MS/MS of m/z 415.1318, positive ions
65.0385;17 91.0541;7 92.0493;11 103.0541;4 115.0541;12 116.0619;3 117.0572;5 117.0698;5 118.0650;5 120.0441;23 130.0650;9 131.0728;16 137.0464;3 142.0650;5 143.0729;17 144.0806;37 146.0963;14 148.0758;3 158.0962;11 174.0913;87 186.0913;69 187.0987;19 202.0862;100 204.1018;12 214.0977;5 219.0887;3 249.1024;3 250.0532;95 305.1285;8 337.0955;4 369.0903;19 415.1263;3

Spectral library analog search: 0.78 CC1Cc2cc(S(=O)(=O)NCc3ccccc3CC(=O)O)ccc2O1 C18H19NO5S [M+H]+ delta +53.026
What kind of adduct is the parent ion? [M+H]+
Provide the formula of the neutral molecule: C21H22N2O5S
Major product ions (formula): 250.0532 C12H12NO3S+; 186.0913 C12H12NO+; 174.0913 C11H12NO+
Suggested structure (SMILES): CCOC(=O)c1ccccc1NS(=O)(=O)c1cc2c3c(c1)CCC(=O)N3CCC2
Instrument: Orbitrap ID-X, MSn scans merged into one pseudo-MS2
Which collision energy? NCE 20/30/40/60 merged
